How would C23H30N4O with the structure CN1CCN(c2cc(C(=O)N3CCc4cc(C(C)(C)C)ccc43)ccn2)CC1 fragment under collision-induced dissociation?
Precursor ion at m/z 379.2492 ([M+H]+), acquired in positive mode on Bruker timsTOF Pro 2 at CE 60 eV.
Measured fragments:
Large, above 30% of base peak	120.069 [C7H8N2+]
Medium, 5-30%	119.062 [C7H7N2+], 146.085 [C9H10N2+], 160.113 [C11H14N+], 322.193 [C20H24N3O+]
Small, below 5%	92.038 [C5H4N2+], 149.072 [C8H9N2O+]
CCS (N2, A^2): 207.3
